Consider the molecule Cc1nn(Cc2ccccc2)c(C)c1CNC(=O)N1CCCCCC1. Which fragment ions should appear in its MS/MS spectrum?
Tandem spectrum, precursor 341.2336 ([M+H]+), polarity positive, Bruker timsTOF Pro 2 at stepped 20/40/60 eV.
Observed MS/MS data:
**strong (over 30%)** 91.0546 [C7H7+], 341.2346 [C20H29N4O+]
**medium (5 to 30%)** 109.0764 [C6H9N2+], 126.0919 [C7H12NO+], 187.1236 [C12H15N2+], 199.1234 [C13H15N2+], 242.1295 [C14H16N3O+]
**weak (up to 5%)** 65.0393 [C5H5+]
CCS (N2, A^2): 188.7
